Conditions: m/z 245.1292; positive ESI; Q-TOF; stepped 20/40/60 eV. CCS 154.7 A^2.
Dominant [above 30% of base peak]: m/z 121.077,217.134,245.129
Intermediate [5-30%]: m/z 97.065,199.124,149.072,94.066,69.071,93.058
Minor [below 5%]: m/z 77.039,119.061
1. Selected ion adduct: [M+H]+
2. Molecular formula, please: C14H16N2O2
3. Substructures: amide, lactam, benzene ring
4. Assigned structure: O=C1CN(C(=O)C2CCCC2)c2ccccc2N1
5. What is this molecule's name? 4-cyclopentanecarbonyl-1,2,3,4-tetrahydroquinoxalin-2-one
